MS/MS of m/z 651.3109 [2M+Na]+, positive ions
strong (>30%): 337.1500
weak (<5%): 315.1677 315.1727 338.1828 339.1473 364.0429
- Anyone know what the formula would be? C16H21F3N2O
- Which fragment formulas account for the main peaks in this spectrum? 337.1500 C16H21F3N2NaO+
- MS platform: Bruker timsTOF Pro 2
- Collision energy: stepped 20/40/60 eV
- Collision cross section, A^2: 239.9
